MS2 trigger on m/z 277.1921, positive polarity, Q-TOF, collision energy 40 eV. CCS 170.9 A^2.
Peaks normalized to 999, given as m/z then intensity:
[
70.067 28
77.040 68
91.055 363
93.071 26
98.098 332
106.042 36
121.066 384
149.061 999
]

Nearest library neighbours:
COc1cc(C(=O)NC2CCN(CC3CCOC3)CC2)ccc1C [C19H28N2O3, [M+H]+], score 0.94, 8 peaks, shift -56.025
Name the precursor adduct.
[M+H]+
Elemental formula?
C16H24N2O2
Write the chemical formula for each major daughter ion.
149.061 C9H9O2+; 121.066 C8H9O+; 106.042 C7H6O+; 98.098 C6H12N+; 91.055 C7H7+; 77.040 C6H5+
Signature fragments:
77.040 = phenyl
Please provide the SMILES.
COc1cc(C(=O)N(C)C2CCN(C)CC2)ccc1C
